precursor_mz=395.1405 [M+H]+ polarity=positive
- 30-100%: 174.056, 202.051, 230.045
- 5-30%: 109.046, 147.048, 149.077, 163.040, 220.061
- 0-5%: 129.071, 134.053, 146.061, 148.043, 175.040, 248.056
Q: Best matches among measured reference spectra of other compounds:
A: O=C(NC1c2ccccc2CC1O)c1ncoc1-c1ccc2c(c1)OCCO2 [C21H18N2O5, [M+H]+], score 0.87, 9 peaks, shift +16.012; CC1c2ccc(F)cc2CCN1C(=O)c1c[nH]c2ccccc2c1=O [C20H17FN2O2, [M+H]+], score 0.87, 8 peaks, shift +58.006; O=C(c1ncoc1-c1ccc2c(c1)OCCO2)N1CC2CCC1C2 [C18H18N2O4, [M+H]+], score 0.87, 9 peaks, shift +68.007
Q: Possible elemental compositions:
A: C22H19FN2O4 (+0.9 ppm), C13H28ClFN2O6S (-2.1 ppm), C18H26F3O2PS (-2.8 ppm), C11H27N2O11P (-5.1 ppm), C16H27ClF4O2S (-6.1 ppm); 156 CHNOPSFCl formulas within 10 ppm
Q: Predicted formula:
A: C22H19FN2O4
Q: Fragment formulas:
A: 230.045 C12H8NO4+; 149.077 C10H10F+; 147.048 C9H6FN+; 134.053 C9H7F+; 109.046 C7H6F+
Q: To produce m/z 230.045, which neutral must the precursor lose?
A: C10H12FN
Q: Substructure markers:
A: 109.046 = fluorobenzyl
Q: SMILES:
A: O=C(NC1CC(c2ccccc2F)C1)c1ncoc1-c1ccc2c(c1)OCCO2
Q: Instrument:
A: Bruker timsTOF Pro 2
Q: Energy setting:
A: 40 eV
Q: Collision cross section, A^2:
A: 193.6
